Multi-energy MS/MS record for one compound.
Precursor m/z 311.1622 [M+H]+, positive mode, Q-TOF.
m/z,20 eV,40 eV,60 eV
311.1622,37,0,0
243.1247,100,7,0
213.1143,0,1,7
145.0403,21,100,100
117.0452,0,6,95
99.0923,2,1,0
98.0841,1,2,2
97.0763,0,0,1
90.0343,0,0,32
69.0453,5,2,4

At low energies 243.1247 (C13H15N4O+) dominates the spectrum; 145.0403 (C8H5N2O+) does so at high energies.
What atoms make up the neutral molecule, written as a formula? C16H18N6O. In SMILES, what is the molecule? CN1CCN(C(=O)c2ccc3[nH]ncc3c2)CC1c1ncc[nH]1.
